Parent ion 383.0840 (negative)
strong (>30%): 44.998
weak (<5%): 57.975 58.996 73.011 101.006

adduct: [M+HCOO]-
neutral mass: 338.0856
formula: C16H19ClN2O2S
rdbe: 8
groups: amide; thioether; benzene ring; aryl chloride
smiles: CC(C)(C)NC(=O)CSCc1cc(-c2ccc(Cl)cc2)no1
instrument: Orbitrap ID-X
collision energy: 60% (normalized)
